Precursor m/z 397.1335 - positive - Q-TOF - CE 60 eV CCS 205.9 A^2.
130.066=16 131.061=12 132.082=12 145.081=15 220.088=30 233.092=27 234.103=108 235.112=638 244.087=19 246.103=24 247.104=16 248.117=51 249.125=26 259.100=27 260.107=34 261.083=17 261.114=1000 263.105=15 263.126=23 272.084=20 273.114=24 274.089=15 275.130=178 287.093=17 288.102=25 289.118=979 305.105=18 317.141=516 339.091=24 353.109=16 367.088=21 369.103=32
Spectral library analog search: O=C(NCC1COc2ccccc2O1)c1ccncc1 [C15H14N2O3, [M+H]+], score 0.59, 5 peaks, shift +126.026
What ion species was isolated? [M+H]+
Proposed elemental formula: C20H20N4O3S
Parent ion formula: C20H21N4O3S+
Fragment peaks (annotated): 369.103 C18H17N4O3S+; 317.141 C19H17N4O+; 275.130 C17H15N4+; 261.114 C16H13N4+; 248.117 C16H14N3+; 234.103 C15H12N3+
Which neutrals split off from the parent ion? C2H4 (ethylene) to 369.103
Notes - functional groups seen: lactam; sulfone; aniline nitrogen; benzene ring; pyrimidine
Molecular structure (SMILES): CCN1C(=O)CCc2cc(Nc3ncnc4ccc(S(C)(=O)=O)cc34)ccc21
